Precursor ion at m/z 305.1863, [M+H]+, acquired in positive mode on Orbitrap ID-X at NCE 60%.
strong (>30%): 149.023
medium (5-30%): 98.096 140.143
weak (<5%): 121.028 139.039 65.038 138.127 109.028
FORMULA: C17H24N2O3
SMILES: c1cc(C(=O)NCC2CCN(C(C)C)CC2)cc2c1OCO2
